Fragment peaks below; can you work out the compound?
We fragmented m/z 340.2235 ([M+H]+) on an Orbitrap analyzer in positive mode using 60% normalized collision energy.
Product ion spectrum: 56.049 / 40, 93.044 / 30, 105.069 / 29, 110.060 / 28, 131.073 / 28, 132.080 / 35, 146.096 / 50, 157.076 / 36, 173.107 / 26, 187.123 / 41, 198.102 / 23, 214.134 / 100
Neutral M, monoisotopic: 339.2171
Best-matching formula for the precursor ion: C18H26N7+
Which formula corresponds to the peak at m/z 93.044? C5H5N2+
Chemical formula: C18H25N7
From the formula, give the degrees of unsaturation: 10
Structural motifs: benzene ring; pyrazole
Give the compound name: N-[(1-tert-butyl-1H-1,2,3,4-tetrazol-5-yl)methyl]-1-(2,5-dimethylphenyl)-5-methyl-1H-pyrazol-4-amine
Tentative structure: Cc1ccc(C)c(-n2ncc(NCc3nnnn3C(C)(C)C)c2C)c1
